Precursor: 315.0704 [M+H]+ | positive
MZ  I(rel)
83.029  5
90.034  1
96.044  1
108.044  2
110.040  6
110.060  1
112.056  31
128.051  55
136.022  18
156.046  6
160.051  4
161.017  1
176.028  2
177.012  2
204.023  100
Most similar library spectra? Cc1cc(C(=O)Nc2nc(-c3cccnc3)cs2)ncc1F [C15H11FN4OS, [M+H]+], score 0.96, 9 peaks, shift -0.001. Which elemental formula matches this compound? C15H11FN4OS. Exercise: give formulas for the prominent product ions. 204.023 C9H6N3OS+; 112.056 C6H7FN+; 110.040 C6H5FN+. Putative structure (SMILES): Cc1cnc(C(=O)Nc2nc(-c3ccccn3)cs2)c(F)c1. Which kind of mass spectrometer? Orbitrap ID-X. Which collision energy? NCE 60.
